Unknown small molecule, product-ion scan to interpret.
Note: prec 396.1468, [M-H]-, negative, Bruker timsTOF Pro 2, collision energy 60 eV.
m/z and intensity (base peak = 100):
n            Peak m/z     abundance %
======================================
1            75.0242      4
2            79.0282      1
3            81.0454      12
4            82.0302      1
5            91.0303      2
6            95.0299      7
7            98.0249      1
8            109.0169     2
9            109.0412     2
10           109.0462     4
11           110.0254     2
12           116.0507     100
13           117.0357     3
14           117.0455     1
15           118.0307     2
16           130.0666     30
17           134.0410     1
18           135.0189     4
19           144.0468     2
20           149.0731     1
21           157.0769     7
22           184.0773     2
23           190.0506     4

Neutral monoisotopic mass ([M-H]-): 396.1468 + 1.0073 = 397.1541 Da
Candidates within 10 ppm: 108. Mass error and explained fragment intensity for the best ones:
C15H21ClFN9O -0.2 ppm, 100%
C14H21FN9O2P +0.2 ppm, 100%
C20H20FN5O3 -2.4 ppm, 100%
C11H22F2N9O3P -2.6 ppm, 100%
C12H22ClF2N9O2 -3.1 ppm, 100%
Coverage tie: C20H20FN5O3 and C15H21ClFN9O. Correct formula C20H20FN5O3, mass error -2.4 ppm, RDBE 13.
Main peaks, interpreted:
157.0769 C10H9N2-, loss of C10H10FN3O3
130.0666 C9H8N-, loss of C11H11FN4O3
116.0507 C8H6N-, loss of C12H13FN4O3
95.0299 C6H4F-, loss of C14H15N5O3
81.0454 C4H5N2-, loss of C16H14FN3O3
Taken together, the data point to Cc1c(NC(=O)C2CC(=O)N(Cc3ccco3)C2)nnn1Cc1ccccc1F (C20H20FN5O3).
